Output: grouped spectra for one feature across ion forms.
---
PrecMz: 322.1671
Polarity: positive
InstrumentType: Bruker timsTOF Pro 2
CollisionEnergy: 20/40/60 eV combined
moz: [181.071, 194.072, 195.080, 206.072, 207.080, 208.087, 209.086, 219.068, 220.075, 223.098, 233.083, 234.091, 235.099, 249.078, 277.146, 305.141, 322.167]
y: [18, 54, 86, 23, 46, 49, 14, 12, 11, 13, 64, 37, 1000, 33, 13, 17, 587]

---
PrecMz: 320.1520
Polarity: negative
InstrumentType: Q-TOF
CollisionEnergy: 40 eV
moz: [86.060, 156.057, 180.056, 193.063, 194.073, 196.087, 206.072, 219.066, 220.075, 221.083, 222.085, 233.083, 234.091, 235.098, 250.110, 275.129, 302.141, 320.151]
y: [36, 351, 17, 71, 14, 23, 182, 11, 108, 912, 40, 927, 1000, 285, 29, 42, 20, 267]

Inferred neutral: 321.1598 from 322.1671 as [M+H]+, 321.1593 from 320.1520 as [M-H]-
Formula: C18H19N5O
Fragments: from the [M+H]+ precursor, 235.099 C14H11N4+, 233.083 C14H9N4+, 208.087 C13H10N3+, 194.072 C12H8N3+
Smiles: Cc1cc(NCC(C)(C)C(N)=O)n2c(nc3ccccc32)c1C#N
